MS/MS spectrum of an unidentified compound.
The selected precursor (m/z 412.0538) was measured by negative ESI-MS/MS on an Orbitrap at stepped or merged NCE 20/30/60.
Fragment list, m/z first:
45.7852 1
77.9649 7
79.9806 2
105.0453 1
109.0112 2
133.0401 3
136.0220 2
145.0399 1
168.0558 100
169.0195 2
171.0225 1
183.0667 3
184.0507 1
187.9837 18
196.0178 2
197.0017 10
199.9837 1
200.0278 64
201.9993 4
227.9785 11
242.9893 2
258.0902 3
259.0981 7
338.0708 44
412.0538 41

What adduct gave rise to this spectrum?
[M-H]-
Candidate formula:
C18H15N5O3S2
Detected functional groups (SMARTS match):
amide; sulfonamide; thioether; benzene ring; pyridine
What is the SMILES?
NS(=O)(=O)c1ccc(NC(=O)CSc2nnc3ccc4ccccc4n23)cc1
